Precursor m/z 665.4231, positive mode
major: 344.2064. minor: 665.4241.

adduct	[2M+Na]+
formula	C16H27N5O2
fragments	344.2064 C16H27N5NaO2+
instrument	Bruker timsTOF Pro 2
collision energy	20 eV
ccs	259.9
